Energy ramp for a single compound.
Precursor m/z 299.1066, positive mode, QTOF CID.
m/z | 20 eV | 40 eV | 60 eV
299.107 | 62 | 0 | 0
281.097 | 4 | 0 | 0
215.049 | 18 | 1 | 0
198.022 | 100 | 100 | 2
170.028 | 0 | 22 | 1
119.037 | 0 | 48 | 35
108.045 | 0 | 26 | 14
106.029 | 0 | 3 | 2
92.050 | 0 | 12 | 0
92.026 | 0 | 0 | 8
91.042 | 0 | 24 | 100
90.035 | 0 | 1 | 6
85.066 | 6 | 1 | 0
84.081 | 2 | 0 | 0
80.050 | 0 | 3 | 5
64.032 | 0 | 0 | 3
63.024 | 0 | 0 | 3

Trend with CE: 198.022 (C8H8NO3S+) dominant early, 91.042 (C6H5N+) dominant late.
Adduct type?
[M+H]+
Annotated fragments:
215.049 C8H11N2O3S+; 198.022 C8H8NO3S+; 170.028 C7H8NO2S+; 119.037 C7H5NO+; 108.045 C6H6NO+; 92.050 C6H6N+; 91.042 C6H5N+
Which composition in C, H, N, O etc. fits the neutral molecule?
C13H18N2O4S
Can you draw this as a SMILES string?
CS(=O)(=O)Nc1cccc(C(=O)NCC2CCCO2)c1
